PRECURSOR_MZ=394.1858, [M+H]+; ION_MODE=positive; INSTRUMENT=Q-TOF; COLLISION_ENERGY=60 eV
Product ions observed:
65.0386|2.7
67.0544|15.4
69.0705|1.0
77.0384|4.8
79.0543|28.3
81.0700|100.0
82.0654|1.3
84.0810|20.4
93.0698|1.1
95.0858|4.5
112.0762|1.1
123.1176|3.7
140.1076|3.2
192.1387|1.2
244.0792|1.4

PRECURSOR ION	C21H29FNO3S+
DIAGNOSTIC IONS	84.0810 = tetrahydropyridinium (piperidine type); 77.0384 = phenyl
FORMULA	C21H28FNO3S
RDBE	8
SMILES	O=C(C1CCC2(CCC2)CC1)N1CCC(S(=O)(=O)c2ccc(F)cc2)CC1
